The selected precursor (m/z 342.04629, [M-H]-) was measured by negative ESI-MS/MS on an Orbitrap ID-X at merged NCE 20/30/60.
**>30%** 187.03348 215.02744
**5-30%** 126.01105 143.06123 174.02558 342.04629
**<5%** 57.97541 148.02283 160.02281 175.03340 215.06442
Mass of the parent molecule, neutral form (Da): 343.0546. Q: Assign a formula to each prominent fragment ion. 187.03348 C10H7N2S-; 174.02558 C9H6N2S-; 126.01105 C6H5ClN-. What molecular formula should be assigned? C17H14ClN3OS. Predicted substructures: amide, thioether, benzene ring, imidazole, aryl chloride. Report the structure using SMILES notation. O=C(CSc1ncc(-c2ccccc2)[nH]1)Nc1cccc(Cl)c1.
